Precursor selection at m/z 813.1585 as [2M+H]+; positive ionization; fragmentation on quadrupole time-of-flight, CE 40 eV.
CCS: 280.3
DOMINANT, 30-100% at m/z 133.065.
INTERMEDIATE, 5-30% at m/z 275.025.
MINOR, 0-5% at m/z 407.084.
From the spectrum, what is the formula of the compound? C19H19ClN2O4S. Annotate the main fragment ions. 133.065 C9H9O+. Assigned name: 4-chloro-3-(cyclopropylsulfamoyl)-N-(3,4-dihydro-2H-1-benzopyran-4-yl)benzamide. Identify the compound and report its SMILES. O=C(NC1CCOc2ccccc21)c1ccc(Cl)c(S(=O)(=O)NC2CC2)c1.
